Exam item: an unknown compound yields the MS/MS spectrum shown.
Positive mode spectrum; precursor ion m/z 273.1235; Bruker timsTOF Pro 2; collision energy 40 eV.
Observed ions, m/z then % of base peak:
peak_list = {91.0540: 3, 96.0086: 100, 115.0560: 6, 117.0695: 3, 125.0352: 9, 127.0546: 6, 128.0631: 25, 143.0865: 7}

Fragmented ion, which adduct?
[M+H]+
What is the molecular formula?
C15H16N2O3
Please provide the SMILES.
c1cccc(C2OCCC2CNC(=O)c2cocn2)c1
Putative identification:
N-{[(2S,3R)-2-phenyloxolan-3-yl]methyl}-1,3-oxazole-4-carboxamide
